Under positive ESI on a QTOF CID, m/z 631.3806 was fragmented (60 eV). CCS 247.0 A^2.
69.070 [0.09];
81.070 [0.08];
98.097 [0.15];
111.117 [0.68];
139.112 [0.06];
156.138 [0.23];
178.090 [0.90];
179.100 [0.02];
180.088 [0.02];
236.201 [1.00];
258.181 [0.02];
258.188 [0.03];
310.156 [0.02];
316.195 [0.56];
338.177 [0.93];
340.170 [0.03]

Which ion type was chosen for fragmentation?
[2M+H]+
Exact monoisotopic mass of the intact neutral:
315.1868
Anyone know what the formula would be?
C16H29NO3S
Main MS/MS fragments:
316.195 C16H30NO3S+, 236.201 C15H26NO+, 178.090 C7H16NO2S+, 156.138 C9H18NO+, 111.117 C8H15+
Canonical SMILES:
CCC1CCCCC1C(=O)NC1CCCC(S(C)(=O)=O)C1
Title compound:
2-ethyl-N-(3-methanesulfonylcyclohexyl)cyclohexane-1-carboxamide
